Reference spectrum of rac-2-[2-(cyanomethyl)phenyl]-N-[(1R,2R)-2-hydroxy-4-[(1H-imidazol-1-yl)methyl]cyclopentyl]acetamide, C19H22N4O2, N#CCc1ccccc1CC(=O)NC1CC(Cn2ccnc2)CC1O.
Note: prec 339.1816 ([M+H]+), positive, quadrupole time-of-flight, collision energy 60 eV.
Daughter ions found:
Tall, over 30%: m/z 77.039 [C6H5+], 96.081 [C6H10N+], 103.055 [C8H7+], 130.066 [C9H8N+]
Medium, 5 to 30%: m/z 69.046 [C3H5N2+], 79.055 [C6H7+], 80.050 [C5H6N+], 81.058 [C5H7N+]
Short, up to 5%: m/z 94.066 [C6H8N+], 97.065 [C6H9O+], 114.092 [C6H12NO+]
